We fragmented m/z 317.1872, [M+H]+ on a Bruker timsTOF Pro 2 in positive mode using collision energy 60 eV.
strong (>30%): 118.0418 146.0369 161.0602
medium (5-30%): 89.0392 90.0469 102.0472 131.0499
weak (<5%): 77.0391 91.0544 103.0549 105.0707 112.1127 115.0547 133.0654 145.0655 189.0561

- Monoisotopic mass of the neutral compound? 316.1787
- Which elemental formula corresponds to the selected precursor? C18H25N2O3+
- For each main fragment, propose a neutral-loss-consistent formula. 161.0602 C10H9O2+; 146.0369 C9H6O2+; 131.0499 C9H7O+; 118.0418 C8H6O+; 103.0549 C8H7+; 102.0472 C8H6+; 90.0469 C7H6+; 89.0392 C7H5+
- m/z 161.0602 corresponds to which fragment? C10H9O2+
- Going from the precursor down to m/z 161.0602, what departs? C8H16N2O
- Any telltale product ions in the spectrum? 77.0391 = phenyl
- Write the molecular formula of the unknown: C18H24N2O3
- Hydrogen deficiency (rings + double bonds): 8
- Detected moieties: amide, methoxy, primary amine, benzene ring, piperidine
- Please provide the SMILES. COc1ccc2c(c1)C=C(C(=O)N1CCCCC1C(C)N)CO2
- Name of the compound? 1-[1-(6-methoxy-2H-chromene-3-carbonyl)piperidin-2-yl]ethan-1-amine
